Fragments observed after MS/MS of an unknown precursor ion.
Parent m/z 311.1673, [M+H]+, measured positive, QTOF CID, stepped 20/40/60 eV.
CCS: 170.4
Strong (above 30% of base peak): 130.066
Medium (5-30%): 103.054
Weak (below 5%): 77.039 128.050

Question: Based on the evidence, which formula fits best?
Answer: C18H19FN4
Question: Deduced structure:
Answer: Fc1cccnc1N1CCC(NCc2cccc3[nH]ccc23)C1
